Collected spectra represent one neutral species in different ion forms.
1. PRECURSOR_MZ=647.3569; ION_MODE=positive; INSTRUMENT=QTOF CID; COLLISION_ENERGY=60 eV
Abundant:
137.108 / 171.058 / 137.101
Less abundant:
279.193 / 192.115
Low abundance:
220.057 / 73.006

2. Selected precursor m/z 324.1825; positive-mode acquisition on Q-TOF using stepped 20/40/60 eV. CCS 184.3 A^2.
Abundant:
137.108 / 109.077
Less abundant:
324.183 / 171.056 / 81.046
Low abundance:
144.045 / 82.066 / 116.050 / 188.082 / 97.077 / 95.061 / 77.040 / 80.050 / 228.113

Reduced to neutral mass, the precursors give 323.1748 from 647.3569 as [2M+H]+; 323.1752 from 324.1825 as [M+H]+.
1. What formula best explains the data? C18H21N5O
2. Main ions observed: from the [2M+H]+ precursor, 137.108 C8H13N2+
3. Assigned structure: CCC(NC(=O)c1c[nH]nc1-c1ccccc1)c1cnn(CC)c1
